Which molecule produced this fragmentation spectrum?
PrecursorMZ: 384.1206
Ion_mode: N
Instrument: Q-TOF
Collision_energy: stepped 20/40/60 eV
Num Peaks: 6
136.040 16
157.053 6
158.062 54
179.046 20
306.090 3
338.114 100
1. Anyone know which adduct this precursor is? [M+HCOO]-
2. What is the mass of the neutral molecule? 339.1219
3. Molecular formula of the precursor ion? C19H18N3O6-
4. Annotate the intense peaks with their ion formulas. 338.114 C18H16N3O4-, 306.090 C17H12N3O3-, 179.046 C8H7N2O3-, 158.062 C10H8NO-, 157.053 C10H7NO-, 136.040 C7H6NO2-
5. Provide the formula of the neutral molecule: C18H17N3O4
6. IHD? 12
7. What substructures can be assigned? amide; lactam; nitro; benzene ring
8. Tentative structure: Cc1cc([N+](=O)[O-])ccc1C(=O)NC(C)c1ccc2c(c1)CC(=O)N2
9. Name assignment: 2-methyl-4-nitro-N-[1-(2-oxo-2,3-dihydro-1H-indol-5-yl)ethyl]benzamide
